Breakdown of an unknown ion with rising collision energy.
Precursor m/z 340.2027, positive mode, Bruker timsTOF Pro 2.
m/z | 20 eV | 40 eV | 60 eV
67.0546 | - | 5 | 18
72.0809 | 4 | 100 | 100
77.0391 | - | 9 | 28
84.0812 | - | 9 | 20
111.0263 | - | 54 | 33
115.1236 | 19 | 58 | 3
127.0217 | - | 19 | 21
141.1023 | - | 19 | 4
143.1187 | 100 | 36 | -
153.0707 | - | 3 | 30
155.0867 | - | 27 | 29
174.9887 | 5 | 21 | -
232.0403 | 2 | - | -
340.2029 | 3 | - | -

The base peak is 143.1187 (C7H15N2O+) when the collision energy is low and 72.0809 (C4H10N+) when it is high.
adduct: [M+H]+
formula: C20H25N3O2
smiles: C1(=O)CN(C(=O)NCCc2cccc3ccccc23)CCCN1CC
